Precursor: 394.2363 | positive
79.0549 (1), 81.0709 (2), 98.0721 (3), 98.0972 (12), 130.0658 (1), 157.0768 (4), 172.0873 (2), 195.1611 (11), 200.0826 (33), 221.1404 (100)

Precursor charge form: [M+H]+. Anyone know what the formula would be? C21H27N7O. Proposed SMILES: Cc1nc(C)n(CC2CCCN(C(=O)Nc3cn(-c4ccccc4)nc3C)C2)n1. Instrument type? Bruker timsTOF Pro 2. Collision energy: 40 eV. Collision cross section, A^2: 202.8.
